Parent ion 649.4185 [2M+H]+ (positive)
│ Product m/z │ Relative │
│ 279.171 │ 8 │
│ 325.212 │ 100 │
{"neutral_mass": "324.2049", "formula": "C17H28N2O4", "precursor_ion": "C34H57N4O8+", "fragments": "325.212 C17H29N2O4+; 279.171 C15H23N2O3+", "groups": "ester; amide; lactam", "smiles": "CCOC(=O)CC(C)(C)CC(=O)NC1CCC(=O)NC1C1CC1", "instrument": "Bruker timsTOF Pro 2", "collision_energy": "20 eV", "ccs": "257.9"}
